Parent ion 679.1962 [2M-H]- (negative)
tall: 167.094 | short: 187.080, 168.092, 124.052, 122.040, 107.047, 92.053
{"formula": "C14H17FN4O3S", "fragments": "167.094 C7H11N4O-", "smiles": "c1cc(CS(=O)(=O)N2CC(OC)C(c3c[nH]nn3)C2)ccc1F", "name": "4-[(3S,4S)-1-[(4-fluorophenyl)methanesulfonyl]-4-methoxypyrrolidin-3-yl]-1H-1,2,3-triazole", "instrument": "Bruker timsTOF Pro 2", "collision_energy": "60 eV", "ccs": "245.0"}
